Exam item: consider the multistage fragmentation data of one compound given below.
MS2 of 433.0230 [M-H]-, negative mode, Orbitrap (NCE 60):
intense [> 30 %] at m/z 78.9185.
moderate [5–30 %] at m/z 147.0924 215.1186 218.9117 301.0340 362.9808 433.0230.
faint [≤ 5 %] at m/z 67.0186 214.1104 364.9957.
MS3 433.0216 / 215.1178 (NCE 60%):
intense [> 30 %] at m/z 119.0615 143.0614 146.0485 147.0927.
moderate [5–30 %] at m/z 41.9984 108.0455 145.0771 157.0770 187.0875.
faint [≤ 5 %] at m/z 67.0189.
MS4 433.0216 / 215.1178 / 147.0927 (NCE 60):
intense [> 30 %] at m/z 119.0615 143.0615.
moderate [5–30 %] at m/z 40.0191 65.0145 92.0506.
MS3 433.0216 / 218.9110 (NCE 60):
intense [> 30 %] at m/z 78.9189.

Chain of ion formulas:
C19H18BrN2O3S-, minus C6H3BrO2S gives C13H15N2O-, minus C4H4O gives C9H11N2-
C19H18BrN2O3S-, minus C13H14N2O gives C6H4BrO2S-
Formula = C19H19BrN2O3S
Smiles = O=C(C1CC1)N1CCCc2ccc(NS(=O)(=O)c3ccc(Br)cc3)cc21
